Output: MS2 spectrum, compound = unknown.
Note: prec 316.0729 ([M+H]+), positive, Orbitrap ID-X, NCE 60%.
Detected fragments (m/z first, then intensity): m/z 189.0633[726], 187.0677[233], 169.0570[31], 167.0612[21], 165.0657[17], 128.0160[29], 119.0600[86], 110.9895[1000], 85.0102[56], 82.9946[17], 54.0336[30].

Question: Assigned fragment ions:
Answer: 189.0633 C8H8F3N2+; 119.0600 C7H7N2+; 110.9895 C5H3OS+
Question: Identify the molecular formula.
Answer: C13H12F3N3OS
Question: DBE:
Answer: 8
Question: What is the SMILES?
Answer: c1sccc1C(=O)NCCc1nc(C)cc(C(F)(F)F)n1
